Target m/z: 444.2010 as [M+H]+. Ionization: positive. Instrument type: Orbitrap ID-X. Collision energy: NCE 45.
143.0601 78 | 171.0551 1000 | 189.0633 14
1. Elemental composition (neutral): C23H24F3N5O
2. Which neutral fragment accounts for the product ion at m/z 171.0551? C13H18F3N3
3. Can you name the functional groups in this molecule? amide, benzene ring, pyridine, piperidine, pyrazole, trifluoromethyl
4. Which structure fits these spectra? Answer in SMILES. CN(CC1CCN(C(=O)c2cccc(-n3cccn3)c2)CC1)c1cc(C(F)(F)F)ccn1
